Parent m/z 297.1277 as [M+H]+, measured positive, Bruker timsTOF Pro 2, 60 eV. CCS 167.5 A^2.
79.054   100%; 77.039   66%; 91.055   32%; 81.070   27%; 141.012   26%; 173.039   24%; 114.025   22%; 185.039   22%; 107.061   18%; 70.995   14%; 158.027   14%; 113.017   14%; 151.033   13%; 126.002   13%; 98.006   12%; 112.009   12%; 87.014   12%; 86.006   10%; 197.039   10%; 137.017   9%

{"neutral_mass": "296.1195", "formula": "C14H20N2O3S", "fragments": "91.055 C7H7+, 79.054 C6H7+, 77.039 C6H5+", "smiles": "COC(=O)c1sc(NCC2CC3CCCC3O2)nc1C", "name": "methyl 2-[({hexahydro-2H-cyclopenta[b]furan-2-yl}methyl)amino]-4-methyl-1,3-thiazole-5-carboxylate"}
